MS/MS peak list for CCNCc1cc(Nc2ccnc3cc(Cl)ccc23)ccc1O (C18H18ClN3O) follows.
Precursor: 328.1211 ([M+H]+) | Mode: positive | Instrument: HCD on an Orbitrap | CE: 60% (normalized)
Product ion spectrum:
283.0640:100[C16H12ClN2O+] 255.0688:39[C15H12ClN2+] 238.0423:10[C15H9ClN+] 220.1001:12[C15H12N2+] 219.0924:17[C15H11N2+] 177.0344:11
